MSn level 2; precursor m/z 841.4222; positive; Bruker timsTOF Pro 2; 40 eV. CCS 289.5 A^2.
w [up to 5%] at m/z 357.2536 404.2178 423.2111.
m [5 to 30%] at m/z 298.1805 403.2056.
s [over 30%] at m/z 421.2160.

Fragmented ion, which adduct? [2M+H]+. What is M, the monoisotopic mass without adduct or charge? 420.2083. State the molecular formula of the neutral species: C22H32N2O4S. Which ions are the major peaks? 298.1805 C19H24NO2+. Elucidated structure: C12(O)CC3CC(C1)CC(C(=O)NCc1ccccc1CS(=O)(=O)NC(C)C)(C3)C2.
